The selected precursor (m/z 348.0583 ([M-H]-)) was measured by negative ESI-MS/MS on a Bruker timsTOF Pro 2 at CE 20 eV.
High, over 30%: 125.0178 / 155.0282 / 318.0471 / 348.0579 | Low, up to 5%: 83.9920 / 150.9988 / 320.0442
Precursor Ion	C16H15ClN3O2S-
Fragments	318.0471 C15H13ClN3OS-; 155.0282 C6H7N2OS-; 125.0178 C5H5N2S-
Neutral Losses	CH2O (formaldehyde) to 318.0471
Formula	C16H16ClN3O2S
Rdbe	10
Groups	urea, benzene ring, thiazole, aryl chloride
Smiles	C1COCc2sc(NC(=O)NC3(c4cccc(Cl)c4)CC3)nc21
